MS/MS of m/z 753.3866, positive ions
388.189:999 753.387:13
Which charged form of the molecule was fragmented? [2M+Na]+. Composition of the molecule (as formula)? C23H27NO3. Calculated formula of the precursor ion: C46H54N2NaO6+. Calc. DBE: 11. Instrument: Bruker timsTOF Pro 2. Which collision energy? 20 eV. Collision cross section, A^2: 285.8.
